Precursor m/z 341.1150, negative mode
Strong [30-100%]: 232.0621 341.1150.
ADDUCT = [M-H]-
CANDIDATE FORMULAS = C24H16F2 (+0.8 ppm), C18H18N2O5 (+2.1 ppm), C11H16ClFN10 (-2.7 ppm), C13H19ClF4N4 (-3.4 ppm), C14H28FO2PS2 (-8.7 ppm); 76 CHNOPSFCl formulas within 10 ppm
FORMULA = C18H18N2O5
NAME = N-[(1,3-dioxaindan-5-yl)methyl]-1-[(furan-2-yl)methyl]-5-oxopyrrolidine-3-carboxamide
SMILES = O=C(NCc1ccc2c(c1)OCO2)C1CC(=O)N(Cc2ccco2)C1
INSTRUMENT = Bruker timsTOF Pro 2
COLLISION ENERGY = 20 eV
CCS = 186.2
